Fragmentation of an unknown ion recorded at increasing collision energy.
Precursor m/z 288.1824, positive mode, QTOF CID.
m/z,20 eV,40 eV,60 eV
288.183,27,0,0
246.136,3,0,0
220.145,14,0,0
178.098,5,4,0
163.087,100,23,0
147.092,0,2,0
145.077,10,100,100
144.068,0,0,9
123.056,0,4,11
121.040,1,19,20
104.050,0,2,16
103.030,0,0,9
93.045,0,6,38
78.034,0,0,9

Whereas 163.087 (C9H11N2O+) is the most intense fragment under gentle conditions, 145.077 (C9H9N2+) prevails under harsh ones.
Which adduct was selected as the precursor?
[M+H]+
Top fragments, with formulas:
220.145 C12H18N3O+; 163.087 C9H11N2O+; 145.077 C9H9N2+; 123.056 C6H7N2O+; 121.040 C6H5N2O+; 104.050 C7H6N+; 93.045 C5H5N2+
State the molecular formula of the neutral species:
C15H21N5O
Molecular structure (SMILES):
CC(C)Nc1ncccc1C(=O)N(C)CCn1cccn1
Name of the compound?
N-methyl-2-[(propan-2-yl)amino]-N-[2-(1H-pyrazol-1-yl)ethyl]pyridine-3-carboxamide
